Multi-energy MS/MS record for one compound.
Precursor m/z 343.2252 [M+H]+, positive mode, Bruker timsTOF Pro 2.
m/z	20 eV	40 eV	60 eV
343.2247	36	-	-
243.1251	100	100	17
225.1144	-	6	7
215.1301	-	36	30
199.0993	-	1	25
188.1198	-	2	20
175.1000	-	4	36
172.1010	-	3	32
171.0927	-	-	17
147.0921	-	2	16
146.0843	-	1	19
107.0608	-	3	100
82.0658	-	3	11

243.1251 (C13H15N4O+) dominates at low energy and 107.0608 (C6H7N2+) at high energy.
For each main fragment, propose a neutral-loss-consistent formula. 243.1251 C13H15N4O+, 215.1301 C12H15N4+, 199.0993 C11H11N4+, 188.1198 C11H14N3+, 175.1000 C9H11N4+, 107.0608 C6H7N2+, 82.0658 C5H8N+
What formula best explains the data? C18H26N6O
What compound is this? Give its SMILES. Cc1cc(C)nc(-n2cc(C(=O)N3CCCNCC3)c(C(C)C)n2)n1
